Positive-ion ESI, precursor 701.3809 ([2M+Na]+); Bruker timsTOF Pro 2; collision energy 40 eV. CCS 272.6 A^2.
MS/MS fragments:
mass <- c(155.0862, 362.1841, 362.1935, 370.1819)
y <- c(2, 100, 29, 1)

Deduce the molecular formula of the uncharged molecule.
C20H25N3O2
Structural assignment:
CC(C)c1ccccc1NCC(=O)Nc1ccc(C(=O)N(C)C)cc1
